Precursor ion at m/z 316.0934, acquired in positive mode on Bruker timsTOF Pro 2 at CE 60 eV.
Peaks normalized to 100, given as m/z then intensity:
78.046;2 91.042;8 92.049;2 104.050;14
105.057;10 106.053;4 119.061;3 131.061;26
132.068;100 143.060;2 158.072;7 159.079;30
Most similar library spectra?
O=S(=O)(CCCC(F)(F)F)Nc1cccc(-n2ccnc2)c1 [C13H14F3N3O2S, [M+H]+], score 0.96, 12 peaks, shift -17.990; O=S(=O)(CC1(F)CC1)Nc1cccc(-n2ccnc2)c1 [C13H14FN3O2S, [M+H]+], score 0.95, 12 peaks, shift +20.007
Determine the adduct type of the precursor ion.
[M+H]+
What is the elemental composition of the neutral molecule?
C13H15F2N3O2S
What's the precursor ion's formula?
C13H16F2N3O2S+
IHD?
7
Q: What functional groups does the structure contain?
aniline nitrogen; sulfonamide; benzene ring; imidazole
Assigned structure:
CC(F)(F)CCS(=O)(=O)Nc1cccc(-n2ccnc2)c1
